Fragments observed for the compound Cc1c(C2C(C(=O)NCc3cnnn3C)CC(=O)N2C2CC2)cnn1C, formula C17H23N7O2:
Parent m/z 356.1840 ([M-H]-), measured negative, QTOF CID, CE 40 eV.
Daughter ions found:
peaks <- data.frame(mass = c(193.0729, 96.0093, 98.0244, 192.0660, 161.0722, 165.0788, 244.1098, 204.0776, 110.0242, 135.0923, 82.0402, 138.0560, 273.1462, 146.0470, 110.0602, 229.0844, 356.1852, 175.0610, 84.0452),
  rel = c(999, 243, 238, 226, 226, 134, 99, 99, 98, 96, 64, 57, 55, 40, 34, 30, 28, 28, 26),
  label = c("C8H9N4O2-", "C4H2NO2-", "C4H4NO2-", NA, "C9H9N2O-", "C7H9N4O-", "C13H14N3O2-", "C10H10N3O2-", "C5H4NO2-", "C8H11N2-", "C3H4N3-", "C7H8NO2-", "C13H17N6O-", NA, "C6H8NO-", NA, "C17H22N7O2-", "C8H7N4O-", "C4H6NO-"))
CCS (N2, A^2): 185.2
